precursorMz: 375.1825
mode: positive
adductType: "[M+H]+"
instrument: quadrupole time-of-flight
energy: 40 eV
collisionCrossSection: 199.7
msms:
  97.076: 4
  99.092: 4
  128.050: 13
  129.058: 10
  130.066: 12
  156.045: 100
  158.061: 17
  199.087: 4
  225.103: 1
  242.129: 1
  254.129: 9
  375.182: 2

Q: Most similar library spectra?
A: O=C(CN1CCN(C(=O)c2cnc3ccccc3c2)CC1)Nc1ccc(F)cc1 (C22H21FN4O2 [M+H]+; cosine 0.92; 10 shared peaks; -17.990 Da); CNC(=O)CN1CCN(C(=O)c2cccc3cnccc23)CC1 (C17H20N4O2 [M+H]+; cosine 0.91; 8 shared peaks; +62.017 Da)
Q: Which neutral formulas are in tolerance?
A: C19H31FO2S2 (+0.7 ppm), C22H22N4O2 (+2.5 ppm), C13H25F3N4O5 (-6.6 ppm), C11H24F2N6O6 (+7.2 ppm); 81 CHNOPSFCl formulas within 10 ppm
Q: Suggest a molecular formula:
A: C22H22N4O2
Q: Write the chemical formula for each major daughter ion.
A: 158.061 C10H8NO+; 156.045 C10H6NO+; 128.050 C9H6N+
Q: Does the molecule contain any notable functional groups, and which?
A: amide, tertiary amine, benzene ring, pyridine, piperazine
Q: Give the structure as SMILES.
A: O=C(CN1CCN(C(=O)c2ccc3ncccc3c2)CC1)Nc1ccccc1
